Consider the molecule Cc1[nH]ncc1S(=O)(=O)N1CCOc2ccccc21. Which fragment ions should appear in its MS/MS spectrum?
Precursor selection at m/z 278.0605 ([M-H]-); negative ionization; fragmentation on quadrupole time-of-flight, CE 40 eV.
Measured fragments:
(144.000,549) / (96.032,235) / (80.037,1000)
CCS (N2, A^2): 155.4
